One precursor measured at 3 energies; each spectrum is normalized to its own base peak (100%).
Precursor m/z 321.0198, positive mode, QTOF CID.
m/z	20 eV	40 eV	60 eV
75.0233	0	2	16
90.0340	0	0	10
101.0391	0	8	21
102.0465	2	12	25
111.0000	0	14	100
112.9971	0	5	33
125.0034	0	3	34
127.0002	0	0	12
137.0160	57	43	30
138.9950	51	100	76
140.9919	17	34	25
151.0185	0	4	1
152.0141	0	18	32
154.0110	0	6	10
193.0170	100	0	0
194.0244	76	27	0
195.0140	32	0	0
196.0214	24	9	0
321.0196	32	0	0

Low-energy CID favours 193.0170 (C9H6ClN2O+), whereas high-energy CID favours 111.0000 (C6H4Cl+).
1. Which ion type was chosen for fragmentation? [M+H]+
2. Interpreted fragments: 193.0170 C9H6ClN2O+; 138.9950 C7H4ClO+; 111.0000 C6H4Cl+; 75.0233 C6H3+
3. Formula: C15H10Cl2N2O2
4. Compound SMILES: Clc1ccc(-c2nnc(COc3ccccc3Cl)o2)cc1
